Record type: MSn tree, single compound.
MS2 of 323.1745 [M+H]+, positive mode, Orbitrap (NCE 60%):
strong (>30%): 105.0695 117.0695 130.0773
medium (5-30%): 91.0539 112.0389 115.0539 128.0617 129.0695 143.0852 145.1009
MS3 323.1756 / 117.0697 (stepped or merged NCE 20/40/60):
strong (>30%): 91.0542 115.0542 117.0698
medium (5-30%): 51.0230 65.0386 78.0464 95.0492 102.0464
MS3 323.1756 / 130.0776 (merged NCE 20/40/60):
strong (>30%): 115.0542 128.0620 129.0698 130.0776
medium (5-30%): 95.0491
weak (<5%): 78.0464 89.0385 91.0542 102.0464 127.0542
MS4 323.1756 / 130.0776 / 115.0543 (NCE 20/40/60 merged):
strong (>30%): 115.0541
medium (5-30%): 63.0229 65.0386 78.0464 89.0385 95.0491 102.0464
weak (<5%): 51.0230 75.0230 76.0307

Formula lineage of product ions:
C20H23N2O2+, minus C11H14N2O2 gives C9H9+
C20H23N2O2+, minus C10H13N2O2 gives C10H10+, minus CH3 gives C9H7+
1. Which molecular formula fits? C20H22N2O2
2. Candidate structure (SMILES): Cc1ccccc1C1CC(N(C(=O)c2ncccc2O)C2CC2)C1
